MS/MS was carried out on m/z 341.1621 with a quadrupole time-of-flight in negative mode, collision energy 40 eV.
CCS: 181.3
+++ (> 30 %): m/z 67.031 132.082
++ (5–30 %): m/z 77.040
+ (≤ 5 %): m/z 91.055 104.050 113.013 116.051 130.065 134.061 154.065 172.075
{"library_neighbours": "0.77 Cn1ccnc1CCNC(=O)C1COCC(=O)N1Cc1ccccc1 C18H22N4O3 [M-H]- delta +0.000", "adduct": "[M-H]-", "neutral_mass": "342.1692", "candidate_formulas": "C18H22N4O3 (+0.5 ppm), C10H26N6O5S (+2.4 ppm), C11H27FN6OS2 (+6.4 ppm), C18H22F4N2 (-7.4 ppm), C10H23FN6O6 (+9.0 ppm); 48 CHNOPSFCl formulas within 10 ppm", "formula": "C18H22N4O3", "fragments": "132.082 C9H10N-; 77.040 C6H5-; 67.031 C3H3N2-", "groups": "amide; lactam; benzene ring; morpholine; pyrazole", "smiles": "CC(Cn1cccn1)NC(=O)C1COCC(=O)N1Cc1ccccc1"}
